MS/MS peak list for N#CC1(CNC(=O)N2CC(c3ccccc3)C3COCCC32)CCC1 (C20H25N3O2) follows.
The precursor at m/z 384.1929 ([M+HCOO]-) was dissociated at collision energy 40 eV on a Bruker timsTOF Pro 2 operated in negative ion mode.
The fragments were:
tall, > 30 %: m/z 172.113
medium, 5–30 %: m/z 77.039 117.071 133.066 338.187
short, ≤ 5 %: m/z 144.083 200.109 202.124 339.195
Collision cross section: 195.5
